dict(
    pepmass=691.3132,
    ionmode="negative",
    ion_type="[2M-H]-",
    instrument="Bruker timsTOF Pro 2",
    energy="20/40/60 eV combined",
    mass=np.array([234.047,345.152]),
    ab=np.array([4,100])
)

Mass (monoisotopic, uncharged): 346.1605
State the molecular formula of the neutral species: C18H20F2N4O
Library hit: N-[3-(2,4-difluorophenyl)-1-methyl-1H-pyrazol-5-yl]-5-azaspiro[2.5]octane-5-carboxamide
Connectivity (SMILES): Cn1nc(-c2ccc(F)cc2F)cc1NC(=O)N1CCCC2(CC2)C1
